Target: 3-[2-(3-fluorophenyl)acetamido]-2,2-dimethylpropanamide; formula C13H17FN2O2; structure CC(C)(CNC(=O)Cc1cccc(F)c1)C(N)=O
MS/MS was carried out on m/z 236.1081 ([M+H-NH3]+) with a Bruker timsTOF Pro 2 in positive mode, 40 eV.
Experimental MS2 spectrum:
72.0813	192
83.0296	89
109.0455	999
